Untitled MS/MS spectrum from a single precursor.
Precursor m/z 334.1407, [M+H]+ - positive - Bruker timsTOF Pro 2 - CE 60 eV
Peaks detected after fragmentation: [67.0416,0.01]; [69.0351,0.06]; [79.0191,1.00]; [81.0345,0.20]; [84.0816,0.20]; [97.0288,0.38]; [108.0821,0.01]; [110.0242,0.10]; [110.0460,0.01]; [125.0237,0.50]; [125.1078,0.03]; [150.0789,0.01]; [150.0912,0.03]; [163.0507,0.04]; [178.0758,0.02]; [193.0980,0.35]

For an [M+H]+ ion, the uncharged species has mass 334.1407 - 1.0073 = 333.1334 Da.
Tolerance 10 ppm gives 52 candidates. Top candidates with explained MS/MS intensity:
C16H19N3O5 +2.9 ppm, 100%
C14H16FN7O2 -4.6 ppm, 100%
C10H20N7O4P +6.0 ppm, 100%
C15H20N5O2P -6.1 ppm, 100%
Parsimony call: C16H19N3O5 (+2.9 ppm, RDBE 9) beats C14H16FN7O2, which covers the fragments equally but needs more heteroatom kinds.
Subformula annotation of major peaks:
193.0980 C10H13N2O2+, loss of C6H7NO3
125.0237 C6H5O3+, loss of C10H15N3O2
110.0242 C5H4NO2+, loss of C11H16N2O3
97.0288 C5H5O2+, loss of C11H15N3O3
81.0345 C5H5O+, loss of C11H15N3O4
79.0191 C5H3O+, loss of C11H17N3O4
69.0351 C4H5O+, loss of C12H15N3O4
Solution: 5-{[(2-tert-butyl-4-methyl-6-oxo-1,6-dihydropyrimidin-5-yl)formamido]methyl}furan-2-carboxylic acid (C16H19N3O5), SMILES Cc1nc(C(C)(C)C)[nH]c(=O)c1C(=O)NCc1ccc(C(=O)O)o1.
